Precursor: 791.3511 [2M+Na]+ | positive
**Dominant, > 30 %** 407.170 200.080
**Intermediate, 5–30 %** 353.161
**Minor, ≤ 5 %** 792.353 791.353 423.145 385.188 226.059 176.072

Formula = C20H24N4O4
Smiles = CCCc1c(C(=O)Nc2cccc(N3CCNC3=O)c2)[nH]c(C)c1C(=O)OC
Instrument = Bruker timsTOF Pro 2
Collision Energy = stepped 20/40/60 eV
Ccs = 276.4
